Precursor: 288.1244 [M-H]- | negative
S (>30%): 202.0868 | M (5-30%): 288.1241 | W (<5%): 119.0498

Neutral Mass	289.1314
Formula	C16H19NO4
Groups	carboxylic acid; amide; benzene ring
Smiles	C1(N(CC(C)C(=O)O)C(=O)c2ccc3c(c2)CCO3)CC1
Instrument	Bruker timsTOF Pro 2
Collision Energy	20 eV
Ccs	178.8
